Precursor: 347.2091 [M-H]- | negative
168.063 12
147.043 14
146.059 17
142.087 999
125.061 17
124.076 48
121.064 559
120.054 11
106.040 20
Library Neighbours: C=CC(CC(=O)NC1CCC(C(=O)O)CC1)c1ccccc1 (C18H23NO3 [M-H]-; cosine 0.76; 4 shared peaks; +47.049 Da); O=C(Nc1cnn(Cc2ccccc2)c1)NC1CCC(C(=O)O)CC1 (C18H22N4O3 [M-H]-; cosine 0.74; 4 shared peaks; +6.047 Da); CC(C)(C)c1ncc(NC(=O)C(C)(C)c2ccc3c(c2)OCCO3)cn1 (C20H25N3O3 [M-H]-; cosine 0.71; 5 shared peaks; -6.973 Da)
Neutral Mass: 348.2161
Formula: C18H28N4O3
Fragments: 142.087 C7H12NO2-; 124.076 C7H10NO-
Rdbe: 7
Groups: carboxylic acid; urea; pyrazole
Smiles: CCC(C)n1ncc(NC(=O)NC2CCC(C(=O)O)CC2)c1C1CC1
Instrument: Bruker timsTOF Pro 2
Collision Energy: 60 eV
Ccs: 189.3
